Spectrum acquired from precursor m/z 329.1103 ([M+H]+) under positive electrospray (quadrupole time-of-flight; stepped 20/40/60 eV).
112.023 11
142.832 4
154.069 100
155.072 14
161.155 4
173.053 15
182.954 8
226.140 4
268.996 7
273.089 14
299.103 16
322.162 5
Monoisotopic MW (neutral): 328.1028
Candidate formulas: C11H14F2N8S (0.0 ppm), C13H20N4O2S2 (+0.8 ppm), C12H22ClFN2O3S (+2.0 ppm), C10H22Cl2N6S (+8.1 ppm), C17H16N2O5 (-8.8 ppm); 70 CHNOPSFCl formulas within 10 ppm
Formula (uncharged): C13H20N4O2S2
Annotate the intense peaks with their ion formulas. 154.069 C8H12NS+
Please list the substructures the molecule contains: sulfonamide, pyrazole, thiazole
Give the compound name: 1-ethyl-N-[2-(4-methyl-1,3-thiazol-2-yl)butan-2-yl]-1H-pyrazole-4-sulfonamide
Q: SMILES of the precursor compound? CCn1cc(S(=O)(=O)NC(C)(CC)c2nc(C)cs2)cn1
